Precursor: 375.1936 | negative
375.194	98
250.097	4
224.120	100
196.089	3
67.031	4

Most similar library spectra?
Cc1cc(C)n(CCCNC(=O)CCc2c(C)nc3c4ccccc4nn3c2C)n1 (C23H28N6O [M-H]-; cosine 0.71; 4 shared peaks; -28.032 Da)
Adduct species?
[M-H]-
Write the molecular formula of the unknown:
C21H24N6O
Note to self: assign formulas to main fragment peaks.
250.097 C15H12N3O-; 224.120 C14H14N3-; 196.089 C12H10N3-; 67.031 C3H3N2-
Assigned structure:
Cc1nc2c3ccccc3nn2c(C)c1CCC(=O)NC(C)Cn1cccn1
MS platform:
Bruker timsTOF Pro 2
CE:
20 eV
Collision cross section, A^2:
188.9
